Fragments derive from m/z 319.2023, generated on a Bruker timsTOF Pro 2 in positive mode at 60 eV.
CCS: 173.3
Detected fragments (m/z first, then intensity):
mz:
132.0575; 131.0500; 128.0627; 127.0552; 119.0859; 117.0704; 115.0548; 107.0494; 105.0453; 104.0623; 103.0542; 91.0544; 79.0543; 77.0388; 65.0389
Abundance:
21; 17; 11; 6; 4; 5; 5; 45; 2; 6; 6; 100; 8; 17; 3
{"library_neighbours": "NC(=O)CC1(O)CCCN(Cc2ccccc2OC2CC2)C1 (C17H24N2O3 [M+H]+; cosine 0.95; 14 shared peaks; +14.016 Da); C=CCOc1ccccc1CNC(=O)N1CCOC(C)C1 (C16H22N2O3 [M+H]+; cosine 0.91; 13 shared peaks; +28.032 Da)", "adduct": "[M+H]+", "candidate_formulas": "C18H26N2O3 (+2.1 ppm), C8H24F2N8O3 (+3.4 ppm), C18H29ClF2 (+7.7 ppm), C15H30N2O3S (-8.5 ppm); 17 CHNOPSFCl formulas within 10 ppm", "formula": "C18H26N2O3", "smiles": "CNC(=O)C1(COC)CCCN1Cc1ccccc1OC1CC1"}
